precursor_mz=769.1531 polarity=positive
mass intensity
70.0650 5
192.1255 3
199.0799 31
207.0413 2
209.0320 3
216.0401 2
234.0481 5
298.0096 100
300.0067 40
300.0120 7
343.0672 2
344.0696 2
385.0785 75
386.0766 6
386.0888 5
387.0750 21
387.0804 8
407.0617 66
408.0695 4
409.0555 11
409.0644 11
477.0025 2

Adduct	[2M+H]+
Neutral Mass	384.0711
Formula	C17H18ClFN2O3S
Precursor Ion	C34H37Cl2F2N4O6S2+
Fragments	70.0650 C4H8N+
Smiles	CCN(Cc1cccc(NS(=O)(=O)c2cccc(Cl)c2F)c1)C(C)=O
Instrument	Bruker timsTOF Pro 2
Collision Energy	60 eV
Ccs	258.2
